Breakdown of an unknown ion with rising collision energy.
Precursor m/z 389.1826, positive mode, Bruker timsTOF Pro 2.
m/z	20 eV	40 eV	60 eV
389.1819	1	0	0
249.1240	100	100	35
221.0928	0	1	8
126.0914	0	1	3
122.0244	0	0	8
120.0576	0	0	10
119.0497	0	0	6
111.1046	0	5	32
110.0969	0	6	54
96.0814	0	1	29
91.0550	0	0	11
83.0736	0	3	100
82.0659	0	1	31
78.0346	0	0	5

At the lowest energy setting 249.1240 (C13H17N2O3+) is the base peak; at the highest, 83.0736 (C5H9N+) is.
What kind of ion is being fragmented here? [M+H]+. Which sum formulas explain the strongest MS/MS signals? 249.1240 C13H17N2O3+; 120.0576 C6H6N3+; 111.1046 C7H13N+; 110.0969 C7H12N+; 96.0814 C6H10N+; 91.0550 C7H7+; 83.0736 C5H9N+; 82.0659 C5H8N+. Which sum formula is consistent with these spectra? C19H24N4O5. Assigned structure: O=[N+]([O-])c1ccccc1OCCN1CCCCC1c1nnc(C2CCCO2)o1.
